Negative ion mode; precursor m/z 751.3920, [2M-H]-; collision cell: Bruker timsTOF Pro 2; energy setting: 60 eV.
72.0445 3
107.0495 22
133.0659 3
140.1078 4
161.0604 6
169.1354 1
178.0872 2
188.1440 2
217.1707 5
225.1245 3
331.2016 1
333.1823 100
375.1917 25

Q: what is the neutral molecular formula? C20H28N2O5
Which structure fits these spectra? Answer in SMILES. CC(=O)N(CC(=O)O)C1CCCN(C(=O)C(C)Oc2cccc(C)c2)CC1
